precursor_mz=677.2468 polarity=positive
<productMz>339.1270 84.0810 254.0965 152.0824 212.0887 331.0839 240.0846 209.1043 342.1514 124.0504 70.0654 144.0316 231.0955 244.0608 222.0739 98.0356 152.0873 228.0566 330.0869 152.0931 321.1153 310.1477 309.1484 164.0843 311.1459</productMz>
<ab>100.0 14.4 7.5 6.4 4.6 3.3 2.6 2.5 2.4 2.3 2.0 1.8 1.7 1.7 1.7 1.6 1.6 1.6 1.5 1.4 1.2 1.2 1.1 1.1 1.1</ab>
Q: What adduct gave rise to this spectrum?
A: [2M+H]+
Q: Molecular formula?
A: C15H16F2N4O3
Q: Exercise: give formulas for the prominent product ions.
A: 152.0824 C7H10N3O+; 84.0810 C5H10N+
Q: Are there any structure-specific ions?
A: 84.0810 = tetrahydropyridinium (piperidine type)
Q: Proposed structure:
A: Fc1cc(F)cc(OCC(=O)N2CCCCC2c2nc(=O)[nH][nH]2)c1
Q: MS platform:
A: Bruker timsTOF Pro 2
Q: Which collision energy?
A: 20/40/60 eV combined
Q: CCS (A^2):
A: 235.6
